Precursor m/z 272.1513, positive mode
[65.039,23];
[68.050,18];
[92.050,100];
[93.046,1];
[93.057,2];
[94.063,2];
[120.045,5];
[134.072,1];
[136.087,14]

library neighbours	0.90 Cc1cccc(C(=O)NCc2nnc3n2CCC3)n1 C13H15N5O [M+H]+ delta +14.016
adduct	[M+H]+
neutral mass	271.1433
formula	C14H17N5O
fragments	136.087 C7H10N3+; 120.045 C7H6NO+; 92.050 C6H6N+; 68.050 C4H6N+
name	5-methyl-N-{2-methyl-5H,6H,7H,8H-[1,2,4]triazolo[1,5-a]pyridin-8-yl}pyridine-3-carboxamide
smiles	n12nc(C)nc1C(NC(=O)c1cncc(C)c1)CCC2
instrument	Bruker timsTOF Pro 2
collision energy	60 eV
ccs	166.5
